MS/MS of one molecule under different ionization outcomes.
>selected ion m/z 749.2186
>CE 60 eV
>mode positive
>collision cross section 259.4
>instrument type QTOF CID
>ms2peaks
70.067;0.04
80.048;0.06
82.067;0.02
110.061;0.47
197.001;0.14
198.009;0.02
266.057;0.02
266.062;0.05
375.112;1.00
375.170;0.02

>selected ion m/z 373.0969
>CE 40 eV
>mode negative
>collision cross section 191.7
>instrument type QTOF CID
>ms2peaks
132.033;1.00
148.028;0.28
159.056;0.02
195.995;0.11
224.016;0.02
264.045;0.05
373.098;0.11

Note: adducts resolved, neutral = 374.1057 from 749.2186 as [2M+H]+, 374.1042 from 373.0969 as [M-H]-.
Molecular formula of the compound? C17H18N4O4S. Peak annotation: from the [M-H]- precursor, 264.045 C11H10N3O3S-, 132.033 C7H4N2O-. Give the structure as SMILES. N1(S(=O)(=O)c2ccc3[nH]c(=O)[nH]c3c2)CCC(Oc2ccc(C)nc2)C1.
